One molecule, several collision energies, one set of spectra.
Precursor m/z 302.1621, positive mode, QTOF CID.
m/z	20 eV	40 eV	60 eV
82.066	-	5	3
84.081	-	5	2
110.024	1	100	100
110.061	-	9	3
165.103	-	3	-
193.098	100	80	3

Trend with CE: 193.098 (C10H13N2O2+) dominant early, 110.024 (C5H4NO2+) dominant late.
Which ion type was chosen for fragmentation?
[M+H]+
Major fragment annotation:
193.098 C10H13N2O2+; 110.024 C5H4NO2+
Suggest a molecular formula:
C15H19N5O2
Please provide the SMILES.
Cc1cc(C(=O)N2CCCC2Cn2cc(C3CC3)nn2)no1
